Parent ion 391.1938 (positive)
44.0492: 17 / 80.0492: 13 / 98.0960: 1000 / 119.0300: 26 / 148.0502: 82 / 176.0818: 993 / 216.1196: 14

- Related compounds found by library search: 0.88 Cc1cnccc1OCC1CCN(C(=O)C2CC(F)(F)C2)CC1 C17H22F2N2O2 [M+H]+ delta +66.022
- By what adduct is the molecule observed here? [M+H]+
- Assigned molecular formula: C20H24F2N4O2
- Formula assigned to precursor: C20H25F2N4O2+
- Assign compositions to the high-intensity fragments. 176.0818 C9H10N3O+; 148.0502 C7H6N3O+; 98.0960 C6H12N+
- Identify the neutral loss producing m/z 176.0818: C11H15F2NO
- Which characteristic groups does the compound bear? amide, piperidine, imidazole
- Write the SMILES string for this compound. n1c(OCC2CCN(C(=O)C3CC(F)(F)C3)CC2)ccc2nc(C3CC3)cn12
- MS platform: Orbitrap ID-X
- Energy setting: 60% (normalized)
